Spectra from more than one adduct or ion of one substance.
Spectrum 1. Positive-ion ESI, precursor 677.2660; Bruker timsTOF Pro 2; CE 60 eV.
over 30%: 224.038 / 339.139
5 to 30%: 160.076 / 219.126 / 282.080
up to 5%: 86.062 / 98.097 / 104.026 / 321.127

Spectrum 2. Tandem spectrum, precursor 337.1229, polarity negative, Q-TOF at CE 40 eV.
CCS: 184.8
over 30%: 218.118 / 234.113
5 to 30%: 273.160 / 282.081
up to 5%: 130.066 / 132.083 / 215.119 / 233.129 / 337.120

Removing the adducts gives 338.1294 from 677.2660 as [2M+H]+; 338.1302 from 337.1229 as [M-H]-.
Formula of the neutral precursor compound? C16H22N2O4S. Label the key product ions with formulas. from the [2M+H]+ precursor, 282.080 C13H16NO4S+; 224.038 C10H10NO3S+; 160.076 C10H10NO+; 98.097 C6H12N+. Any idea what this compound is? N-cyclopropyl-4-(2-methyl-1,4-oxazepane-4-carbonyl)benzene-1-sulfonamide. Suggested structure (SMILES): CC1CN(C(=O)c2ccc(S(=O)(=O)NC3CC3)cc2)CCCO1.
